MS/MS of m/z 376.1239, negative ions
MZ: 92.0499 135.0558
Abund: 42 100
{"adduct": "[M+Cl]-", "neutral_mass": "341.1540", "formula": "C19H20FN3O2", "groups": "amide; urea; benzene ring; pyrrolidine; aryl fluoride", "smiles": "C(=O)(Nc1ccc(C(N)=O)cc1)N1CCCC1Cc1ccc(F)cc1", "instrument": "Orbitrap ID-X", "collision_energy": "NCE 60"}
